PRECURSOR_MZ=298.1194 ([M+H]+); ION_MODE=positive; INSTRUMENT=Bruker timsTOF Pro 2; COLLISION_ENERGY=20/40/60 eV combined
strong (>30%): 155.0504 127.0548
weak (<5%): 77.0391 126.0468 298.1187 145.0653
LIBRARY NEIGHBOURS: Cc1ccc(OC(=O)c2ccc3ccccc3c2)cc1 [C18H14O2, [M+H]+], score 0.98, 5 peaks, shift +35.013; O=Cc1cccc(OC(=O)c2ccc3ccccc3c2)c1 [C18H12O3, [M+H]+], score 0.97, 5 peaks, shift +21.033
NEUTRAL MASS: 297.1113
CANDIDATE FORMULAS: C16H15N3O3 (+2.6 ppm), C13H22ClF2NS (-2.8 ppm), C10H17F2N3O5 (-5.1 ppm); 31 CHNOPSFCl formulas within 10 ppm
FORMULA: C16H15N3O3
GROUPS: amide, imide, urea, benzene ring
SMILES: O=C(NCCN1C(=O)CNC1=O)c1ccc2ccccc2c1
